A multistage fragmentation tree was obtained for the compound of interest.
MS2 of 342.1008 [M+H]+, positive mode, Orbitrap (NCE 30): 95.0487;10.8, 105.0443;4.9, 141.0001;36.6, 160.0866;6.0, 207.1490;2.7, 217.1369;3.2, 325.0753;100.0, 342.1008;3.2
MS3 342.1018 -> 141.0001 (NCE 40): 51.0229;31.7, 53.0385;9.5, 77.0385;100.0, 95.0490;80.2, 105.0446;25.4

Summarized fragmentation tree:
C16H16N5O2S+ -(C10H11N5)-> C6H5O2S+
{"formula": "C16H15N5O2S", "smiles": "Cc1nc(NC(N)=NS(=O)(=O)c2ccccc2)nc2ccccc12"}
